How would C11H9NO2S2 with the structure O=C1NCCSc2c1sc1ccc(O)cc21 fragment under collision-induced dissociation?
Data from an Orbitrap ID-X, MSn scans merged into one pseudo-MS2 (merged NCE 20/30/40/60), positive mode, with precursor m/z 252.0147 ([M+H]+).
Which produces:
206.9933, 100 "C10H7OS2+" | 208.9726, 87 "C9H5O2S2+" | 180.9776, 69 "C8H5OS2+" | 137.0055, 61 | 163.0212, 44 | 252.0147, 35 "C11H10NO2S2+" | 188.9828, 20 "C10H5S2+" | 145.0106, 18
